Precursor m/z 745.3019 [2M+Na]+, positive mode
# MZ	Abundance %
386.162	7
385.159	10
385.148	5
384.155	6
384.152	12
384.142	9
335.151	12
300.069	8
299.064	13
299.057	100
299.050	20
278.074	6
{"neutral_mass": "361.1572", "formula": "C17H23N5O2S", "smiles": "O=S(=O)(NC1CCc2nnc(-c3ccccc3)n2C1)N1CCCCC1", "instrument": "Bruker timsTOF Pro 2", "collision_energy": "60 eV", "ccs": "263.6"}
